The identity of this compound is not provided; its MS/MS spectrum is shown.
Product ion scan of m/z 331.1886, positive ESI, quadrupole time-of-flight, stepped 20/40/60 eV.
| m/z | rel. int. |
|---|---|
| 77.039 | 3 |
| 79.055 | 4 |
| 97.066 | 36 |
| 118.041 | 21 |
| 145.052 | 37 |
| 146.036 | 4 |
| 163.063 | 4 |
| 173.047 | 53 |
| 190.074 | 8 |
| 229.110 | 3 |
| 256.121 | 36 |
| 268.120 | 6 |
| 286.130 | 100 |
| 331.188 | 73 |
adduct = [M+H]+
precursor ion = C16H23N6O2+
formula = C16H22N6O2
groups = amide; tertiary amine; pyridine
smiles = CN(C)C1(CNC(=O)c2ccnc(-n3cncn3)c2)CCOCC1
